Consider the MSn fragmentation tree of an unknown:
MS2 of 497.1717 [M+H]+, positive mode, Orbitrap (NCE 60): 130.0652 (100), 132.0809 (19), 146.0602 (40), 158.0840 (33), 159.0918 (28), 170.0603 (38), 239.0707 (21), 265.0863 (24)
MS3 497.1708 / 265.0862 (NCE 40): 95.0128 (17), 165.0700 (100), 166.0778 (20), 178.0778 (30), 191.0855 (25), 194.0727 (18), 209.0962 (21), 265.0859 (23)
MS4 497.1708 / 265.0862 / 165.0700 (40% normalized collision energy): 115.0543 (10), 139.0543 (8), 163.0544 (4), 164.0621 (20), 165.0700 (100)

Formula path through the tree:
C29H25N2O6+, minus C12H12N2O3 gives C17H13O3+
Anyone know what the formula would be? C29H24N2O6. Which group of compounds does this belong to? Neoflavonoids. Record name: EiM07-19711. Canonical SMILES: CC(Oc1ccc2c(-c3ccccc3)cc(=O)oc2c1)C(=O)NC(Cc1c[nH]c2ccccc12)C(=O)O.
